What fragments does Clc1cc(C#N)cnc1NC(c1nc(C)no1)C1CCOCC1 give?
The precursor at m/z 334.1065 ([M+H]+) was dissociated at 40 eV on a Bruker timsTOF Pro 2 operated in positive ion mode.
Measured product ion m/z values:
m/z 67.055 [107], 69.071 [82], 77.039 [70], 79.055 [206], 85.040 [52], 97.065 [999], 154.017 [236], 164.002 [28], 166.017 [392], 192.033 [24], 204.033 [79], 206.048 [24], 218.048 [26], 220.064 [110], 232.064 [88], 250.075 [123]
Ion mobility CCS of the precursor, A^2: 178.8
